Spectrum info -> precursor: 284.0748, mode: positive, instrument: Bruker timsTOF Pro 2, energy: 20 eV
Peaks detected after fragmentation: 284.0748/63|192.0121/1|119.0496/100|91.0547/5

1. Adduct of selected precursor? [M+H-NH3]+
2. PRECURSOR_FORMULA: C16H14NO2S+
3. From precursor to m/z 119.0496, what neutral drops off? C8H7NOS
4. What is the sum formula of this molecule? C16H16N2O2S
5. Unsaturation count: 10
6. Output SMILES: Cc1ccccc1C(=O)Nc1sc2c(c1C(N)=O)CCC2
7. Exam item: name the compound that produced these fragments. 2-(2-methylbenzamido)-4H,5H,6H-cyclopenta[b]thiophene-3-carboxamide
